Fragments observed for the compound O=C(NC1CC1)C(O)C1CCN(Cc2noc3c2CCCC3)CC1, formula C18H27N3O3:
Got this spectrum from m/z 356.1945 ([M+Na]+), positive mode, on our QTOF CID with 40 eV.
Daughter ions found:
{"Mz": [97.0639, 126.0899, 126.0934, 168.1027, 211.1446, 233.1310, 234.1310],
 "RelativeIntensity": [11, 11, 19, 28, 100, 12, 22],
 "label": ["C6H9O+", "C5H13NNaO+", "", "C9H14NO2+", "C11H19N2O2+", "", ""]}
CCS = 187.4
